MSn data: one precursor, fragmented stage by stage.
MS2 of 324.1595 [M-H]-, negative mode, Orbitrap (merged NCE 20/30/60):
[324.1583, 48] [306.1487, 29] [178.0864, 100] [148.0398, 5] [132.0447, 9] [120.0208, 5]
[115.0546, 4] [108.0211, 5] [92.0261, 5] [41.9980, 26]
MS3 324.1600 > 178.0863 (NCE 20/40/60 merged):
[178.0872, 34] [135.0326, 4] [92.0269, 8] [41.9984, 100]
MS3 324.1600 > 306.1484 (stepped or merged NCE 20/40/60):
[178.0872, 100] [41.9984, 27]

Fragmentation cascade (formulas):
C20H22NO3- -(C10H10O)-> C10H12NO2-
C20H22NO3- -(H2O)-> C20H20NO2-
Deduce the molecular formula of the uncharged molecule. C20H23NO3. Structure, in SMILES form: CC(C)Oc1ccc(C(=O)NCC2(O)Cc3ccccc3C2)cc1.
